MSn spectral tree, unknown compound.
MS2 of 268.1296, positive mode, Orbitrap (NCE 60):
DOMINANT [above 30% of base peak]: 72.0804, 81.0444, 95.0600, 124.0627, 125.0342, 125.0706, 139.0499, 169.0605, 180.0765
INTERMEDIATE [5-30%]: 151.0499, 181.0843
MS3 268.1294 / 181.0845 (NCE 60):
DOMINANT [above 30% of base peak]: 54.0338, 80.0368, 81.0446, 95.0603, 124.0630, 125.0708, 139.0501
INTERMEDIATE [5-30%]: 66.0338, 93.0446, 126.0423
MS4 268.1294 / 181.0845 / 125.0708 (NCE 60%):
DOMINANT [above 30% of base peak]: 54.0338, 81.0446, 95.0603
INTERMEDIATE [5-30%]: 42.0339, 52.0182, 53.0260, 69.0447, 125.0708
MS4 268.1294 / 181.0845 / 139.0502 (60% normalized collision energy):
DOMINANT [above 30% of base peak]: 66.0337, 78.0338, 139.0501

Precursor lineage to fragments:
C12H18N3O4+, minus C4H7O2 gives C8H11N3O2+, minus C2H2NO gives C6H9N2O+
C12H18N3O4+, minus C4H7O2 gives C8H11N3O2+, minus C2H4N gives C6H7N2O2+
adduct	[M+H]+
formula	C12H17N3O4
smiles	CCCN(CC(=O)O)C(=O)c1cnc2n1CCOC2
